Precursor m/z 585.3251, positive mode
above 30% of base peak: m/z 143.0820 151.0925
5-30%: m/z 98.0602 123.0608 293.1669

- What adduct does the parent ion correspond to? [2M+H]+
- Mass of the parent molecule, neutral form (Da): 292.1587
- What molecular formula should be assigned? C16H21FN2O2
- Candidate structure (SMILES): N1C(=O)CCCC1C(=O)NC(CC)c1ccc(C)c(F)c1
- Instrument: Bruker timsTOF Pro 2
- Collision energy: 40 eV
- Collision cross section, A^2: 227.9
